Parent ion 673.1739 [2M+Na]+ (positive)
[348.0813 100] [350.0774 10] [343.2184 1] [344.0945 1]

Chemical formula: C14H19N3O2S2. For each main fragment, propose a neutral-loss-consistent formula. 348.0813 C14H19N3NaO2S2+. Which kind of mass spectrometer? Bruker timsTOF Pro 2. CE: stepped 20/40/60 eV. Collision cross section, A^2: 250.5.
